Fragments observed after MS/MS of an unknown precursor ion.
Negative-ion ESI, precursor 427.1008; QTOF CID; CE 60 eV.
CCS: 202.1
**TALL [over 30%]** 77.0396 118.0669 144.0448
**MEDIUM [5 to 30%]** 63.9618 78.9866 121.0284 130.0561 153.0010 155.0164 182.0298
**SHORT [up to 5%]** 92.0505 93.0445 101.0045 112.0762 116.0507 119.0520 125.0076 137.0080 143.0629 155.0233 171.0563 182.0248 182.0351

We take [M+HCOO]-, so the intact neutral weighs 427.1008 - 44.9982 = 382.1026 Da.
Accurate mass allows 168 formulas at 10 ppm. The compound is C17H22N2O4S2 (+1.3 ppm, 8 rings plus double bonds).
Fragment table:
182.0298 C8H8NO2S-, loss of C10H15NO4S
155.0164 C7H7O2S-, loss of C11H16N2O4S
144.0448 C9H6NO-, loss of C9H17NO5S2
121.0284 C7H5O2-, loss of C11H18N2O4S2
118.0669 C8H8N-, loss of C10H15NO6S2
78.9866 CH3O2S-, loss of C17H20N2O4S
77.0396 C6H5-, loss of C12H18N2O6S2
Fragment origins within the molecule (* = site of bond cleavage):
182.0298 *NC1CS(=O)(=O)c2ccccc21
155.0164 *CS(=O)(=O)c1ccccc1*
78.9866 *CS(*)(=O)=O
77.0396 *c1ccccc1*
Solution: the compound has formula C17H22N2O4S2 and SMILES C1CSCC12CC(NC(=O)NC1CS(=O)(=O)c3ccccc31)CCO2.
